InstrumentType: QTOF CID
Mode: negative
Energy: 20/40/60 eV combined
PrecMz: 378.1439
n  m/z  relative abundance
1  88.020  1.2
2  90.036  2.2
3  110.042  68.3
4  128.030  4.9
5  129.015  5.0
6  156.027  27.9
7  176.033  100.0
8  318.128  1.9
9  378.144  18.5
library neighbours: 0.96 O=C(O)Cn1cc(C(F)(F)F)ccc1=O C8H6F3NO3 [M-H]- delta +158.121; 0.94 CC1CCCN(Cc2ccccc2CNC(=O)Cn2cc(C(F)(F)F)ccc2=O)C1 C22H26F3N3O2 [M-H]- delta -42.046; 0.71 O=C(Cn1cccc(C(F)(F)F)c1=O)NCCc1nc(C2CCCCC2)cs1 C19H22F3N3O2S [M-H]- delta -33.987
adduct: [M-H]-
neutral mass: 379.1508
candidate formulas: C21H24ClF2NO (-0.7 ppm), C19H20F3N3O2 (+1.1 ppm), C12H17F4N9O (+5.2 ppm); 92 CHNOPSFCl formulas within 10 ppm
formula: C19H20F3N3O2
fragments: 176.033 C7H5F3NO-; 156.027 C7H4F2NO-; 128.030 C6H4F2N-
rdbe: 10
smiles: O=C(Cn1cc(C(F)(F)F)ccc1=O)NCCN1CCc2ccccc2C1
